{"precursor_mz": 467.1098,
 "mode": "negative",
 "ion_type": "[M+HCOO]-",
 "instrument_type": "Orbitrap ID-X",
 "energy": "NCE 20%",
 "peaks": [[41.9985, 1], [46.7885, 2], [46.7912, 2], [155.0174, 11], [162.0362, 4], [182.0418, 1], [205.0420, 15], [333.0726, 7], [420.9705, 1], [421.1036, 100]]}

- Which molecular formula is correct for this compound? C20H20F2N2O4S
- Give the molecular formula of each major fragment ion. 421.1036 C20H19F2N2O4S-; 333.0726 C13H15F2N2O4S-; 205.0420 C10H6FN2O2-; 162.0362 C9H5FNO-; 155.0174 C7H7O2S-
- Loss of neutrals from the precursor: CH2O2 (formic acid from the adduct) to 421.1036
- Compound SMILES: Cc1ccc(S(=O)(=O)CCCN2C(=O)NC(C)(c3ccc(F)cc3F)C2=O)cc1
